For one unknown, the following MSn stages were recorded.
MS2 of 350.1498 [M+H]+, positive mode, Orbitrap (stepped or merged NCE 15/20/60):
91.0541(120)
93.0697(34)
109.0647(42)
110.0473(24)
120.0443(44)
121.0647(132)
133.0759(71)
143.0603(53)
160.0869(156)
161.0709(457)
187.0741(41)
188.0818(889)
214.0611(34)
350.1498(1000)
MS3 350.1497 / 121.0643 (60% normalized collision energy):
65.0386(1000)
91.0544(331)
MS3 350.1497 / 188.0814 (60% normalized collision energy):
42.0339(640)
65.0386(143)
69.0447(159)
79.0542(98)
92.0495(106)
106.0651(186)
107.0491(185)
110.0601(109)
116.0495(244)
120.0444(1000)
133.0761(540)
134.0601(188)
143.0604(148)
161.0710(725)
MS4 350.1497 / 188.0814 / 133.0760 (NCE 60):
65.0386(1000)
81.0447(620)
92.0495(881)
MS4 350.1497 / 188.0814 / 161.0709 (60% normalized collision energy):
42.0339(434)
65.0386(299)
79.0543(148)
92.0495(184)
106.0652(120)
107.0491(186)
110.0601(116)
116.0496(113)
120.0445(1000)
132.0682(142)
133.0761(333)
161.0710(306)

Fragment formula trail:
C20H20N3O3+, minus C12H11N3O2 gives C8H9O+
C20H20N3O3+, minus C10H10O2 gives C10H10N3O+, minus C2HNO gives C8H9N2+
C20H20N3O3+, minus C10H10O2 gives C10H10N3O+, minus CHN gives C9H9N2O+
{"formula": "C20H19N3O3", "smiles": "COc1ccccc1CCC(=O)Nc1cnc(-c2cccc(O)c2)nc1"}
